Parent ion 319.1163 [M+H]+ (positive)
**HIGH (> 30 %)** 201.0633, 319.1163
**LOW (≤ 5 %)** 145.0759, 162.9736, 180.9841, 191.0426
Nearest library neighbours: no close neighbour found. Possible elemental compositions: C12H18F4O5 (0.0 ppm), C16H13F3N4 (-0.7 ppm), C13H22F4S2 (-2.8 ppm), C13H20ClFN4S (+2.8 ppm); 32 CHNOPSFCl formulas within 5 ppm. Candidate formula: C16H13F3N4. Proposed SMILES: FC(F)(F)c1cccc(N2CC(n3cnc4ccccc43)C2)n1. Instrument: Orbitrap ID-X. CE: NCE 20%.
